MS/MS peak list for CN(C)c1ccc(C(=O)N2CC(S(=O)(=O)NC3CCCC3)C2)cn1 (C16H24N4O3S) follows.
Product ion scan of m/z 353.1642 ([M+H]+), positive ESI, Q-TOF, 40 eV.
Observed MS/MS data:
122.0844, 64 / 149.0716, 33 / 151.0873, 19 / 178.0982, 100 / 190.0981, 57 / 204.1134, 22 / 285.1022, 39 / 353.1650, 69
CCS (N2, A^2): 193.8
